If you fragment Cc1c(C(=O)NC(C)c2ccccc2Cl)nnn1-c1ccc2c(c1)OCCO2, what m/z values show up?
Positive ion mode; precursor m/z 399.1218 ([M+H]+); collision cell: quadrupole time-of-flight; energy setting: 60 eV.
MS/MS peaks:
s (>30%): 103.0554 [C8H7+], 160.0403, 139.0318 [C8H8Cl+]. m (5-30%): 188.0716, 77.0401 [C6H5+], 162.0561, 176.0715, 132.0453 [C8H6NO+].
